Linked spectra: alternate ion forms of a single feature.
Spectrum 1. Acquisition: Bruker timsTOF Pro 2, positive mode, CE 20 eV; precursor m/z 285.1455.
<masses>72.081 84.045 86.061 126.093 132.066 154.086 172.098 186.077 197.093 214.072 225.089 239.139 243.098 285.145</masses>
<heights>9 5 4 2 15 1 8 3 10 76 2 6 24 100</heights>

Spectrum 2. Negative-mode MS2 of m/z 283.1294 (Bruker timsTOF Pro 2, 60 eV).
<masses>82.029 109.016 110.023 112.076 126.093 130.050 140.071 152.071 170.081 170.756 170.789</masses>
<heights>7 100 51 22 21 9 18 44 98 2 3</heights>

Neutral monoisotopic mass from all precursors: 284.1382 from 285.1455 as [M+H]+, 284.1367 from 283.1294 as [M-H]-.
Question: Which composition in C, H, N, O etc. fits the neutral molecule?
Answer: C13H20N2O5
Question: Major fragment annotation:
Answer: from the [M-H]- precursor, 170.081 C8H12NO3-, 152.071 C8H10NO2-, 126.093 C7H12NO-, 112.076 C6H10NO-, 110.023 C5H4NO2-
Question: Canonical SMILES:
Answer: N1(C(C)C)CC(C(=O)N2CCOCC2C(=O)O)CC1=O
